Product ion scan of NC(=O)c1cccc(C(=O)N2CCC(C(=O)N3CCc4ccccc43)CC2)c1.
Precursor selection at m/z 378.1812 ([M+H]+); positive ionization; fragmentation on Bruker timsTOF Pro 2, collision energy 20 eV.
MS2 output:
strong (>30%): 148.040 [C8H6NO2+] 231.113 [C13H15N2O2+] 259.108 [C14H15N2O3+] 361.155 [C22H21N2O3+] 378.182 [C22H24N3O3+]
medium (5-30%): 120.081 [C8H10N+] 244.097 [C14H14NO3+]
